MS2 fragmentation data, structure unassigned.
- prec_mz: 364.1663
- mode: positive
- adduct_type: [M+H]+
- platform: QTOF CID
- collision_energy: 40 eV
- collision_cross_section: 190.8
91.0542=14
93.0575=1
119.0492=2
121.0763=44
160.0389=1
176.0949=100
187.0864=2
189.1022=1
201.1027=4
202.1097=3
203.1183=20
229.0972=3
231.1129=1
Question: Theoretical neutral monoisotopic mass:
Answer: 363.1583
Question: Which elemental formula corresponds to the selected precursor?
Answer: C21H22N3O3+
Question: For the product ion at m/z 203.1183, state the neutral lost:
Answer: C9H7NO2
Question: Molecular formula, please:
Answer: C21H21N3O3
Question: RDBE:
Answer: 13
Question: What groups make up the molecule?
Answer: lactam, imide, aniline nitrogen, benzene ring
Question: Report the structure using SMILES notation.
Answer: N1(Cc2ccccc2)C(=O)CC(Nc2ccc(N3CCCC3=O)cc2)C1=O
